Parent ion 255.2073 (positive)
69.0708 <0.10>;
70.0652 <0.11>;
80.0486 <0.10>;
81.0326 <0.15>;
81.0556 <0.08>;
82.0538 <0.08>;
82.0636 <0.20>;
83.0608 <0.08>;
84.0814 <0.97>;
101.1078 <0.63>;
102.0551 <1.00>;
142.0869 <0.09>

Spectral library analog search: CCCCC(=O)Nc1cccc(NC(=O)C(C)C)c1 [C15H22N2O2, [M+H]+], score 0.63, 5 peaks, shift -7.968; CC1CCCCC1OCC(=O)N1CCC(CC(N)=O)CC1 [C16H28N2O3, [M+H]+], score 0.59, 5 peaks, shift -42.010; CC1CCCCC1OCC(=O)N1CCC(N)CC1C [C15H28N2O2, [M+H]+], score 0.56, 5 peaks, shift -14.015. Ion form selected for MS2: [M+H]+. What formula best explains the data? C14H26N2O2. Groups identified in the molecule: amide, secondary amine, piperazine. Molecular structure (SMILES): CC1CCCC(OCC(=O)N2CCNCC2C)C1. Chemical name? 2-[(3-methylcyclohexyl)oxy]-1-(2-methylpiperazin-1-yl)ethan-1-one. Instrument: Bruker timsTOF Pro 2. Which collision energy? 60 eV. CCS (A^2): 165.9.
